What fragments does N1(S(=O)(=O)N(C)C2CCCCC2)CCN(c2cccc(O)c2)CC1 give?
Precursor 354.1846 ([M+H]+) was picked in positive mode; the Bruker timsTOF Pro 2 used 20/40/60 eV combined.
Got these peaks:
120.045   3 (C7H6NO+)
122.060   4 (C7H8NO+)
134.061   4 (C8H8NO+)
136.076   100 (C8H10NO+)
148.076   5 (C9H10NO+)
150.092   6 (C9H12NO+)
177.103   84 (C10H13N2O+)
179.118   85 (C10H15N2O+)
241.065   56 (C10H13N2O3S+)
243.062   4
272.107   2 (C11H18N3O3S+)
354.185   38 (C17H28N3O3S+)
CCS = 185.2
